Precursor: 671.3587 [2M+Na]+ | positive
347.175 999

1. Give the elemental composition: C20H24N2O2
2. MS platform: Bruker timsTOF Pro 2
3. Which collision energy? 40 eV
4. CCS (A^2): 283.4
